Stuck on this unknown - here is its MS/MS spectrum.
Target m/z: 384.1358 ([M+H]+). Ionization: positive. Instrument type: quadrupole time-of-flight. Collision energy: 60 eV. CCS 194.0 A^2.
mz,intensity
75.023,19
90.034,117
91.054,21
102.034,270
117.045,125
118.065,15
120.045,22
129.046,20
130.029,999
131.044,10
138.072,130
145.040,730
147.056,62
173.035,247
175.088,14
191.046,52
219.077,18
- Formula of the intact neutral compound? C20H18FN3O4
- Elucidated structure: CCn1nc(C(=O)OC(C)C(=O)Nc2ccccc2F)c2ccccc2c1=O
